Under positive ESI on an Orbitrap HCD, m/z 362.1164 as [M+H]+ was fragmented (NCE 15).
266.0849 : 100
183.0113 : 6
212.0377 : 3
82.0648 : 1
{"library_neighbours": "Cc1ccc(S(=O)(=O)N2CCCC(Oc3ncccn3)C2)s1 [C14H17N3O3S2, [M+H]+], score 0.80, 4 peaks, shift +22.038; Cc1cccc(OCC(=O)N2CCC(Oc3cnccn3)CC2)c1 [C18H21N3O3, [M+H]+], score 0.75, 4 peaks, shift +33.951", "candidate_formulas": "C14H23ClF3NO2S (+0.3 ppm), C20H15F4NO (+0.4 ppm), C17H19N3O4S (-1.4 ppm), C17H16F5NO2 (-2.8 ppm), C25H15NO2 (-3.2 ppm); 48 CHNOPSFCl formulas within 5 ppm", "formula": "C17H19N3O4S", "precursor_ion": "C17H20N3O4S+", "fragments": "266.0849 C13H16NO3S+, 183.0113 C8H7O3S+", "smiles": "O=S(=O)(c1ccc2c(c1)CCO2)N1CCCC(Oc2cccnn2)C1"}
